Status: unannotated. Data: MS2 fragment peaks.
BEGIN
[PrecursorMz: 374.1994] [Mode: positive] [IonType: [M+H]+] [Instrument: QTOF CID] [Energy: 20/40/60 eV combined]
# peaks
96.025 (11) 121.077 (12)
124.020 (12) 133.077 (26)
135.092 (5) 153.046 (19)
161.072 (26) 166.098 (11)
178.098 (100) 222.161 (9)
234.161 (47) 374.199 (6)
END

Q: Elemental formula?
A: C19H24FN5O2
Q: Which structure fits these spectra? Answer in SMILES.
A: Cn1cc(C2C(CNC(=O)c3ncccc3F)CC(=O)N2C(C)(C)C)cn1
